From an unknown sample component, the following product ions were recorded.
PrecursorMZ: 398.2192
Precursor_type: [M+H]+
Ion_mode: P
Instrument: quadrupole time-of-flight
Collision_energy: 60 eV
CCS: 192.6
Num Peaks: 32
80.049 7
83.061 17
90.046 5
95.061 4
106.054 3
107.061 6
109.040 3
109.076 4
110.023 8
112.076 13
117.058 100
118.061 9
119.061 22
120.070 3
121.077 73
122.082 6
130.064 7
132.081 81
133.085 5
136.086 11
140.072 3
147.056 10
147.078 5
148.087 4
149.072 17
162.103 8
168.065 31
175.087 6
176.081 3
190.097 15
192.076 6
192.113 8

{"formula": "C21H27N5O3", "smiles": "COCCN1C(=O)CC(C(=O)NCC2(c3ccccn3)CC2)C1c1nccn1C"}
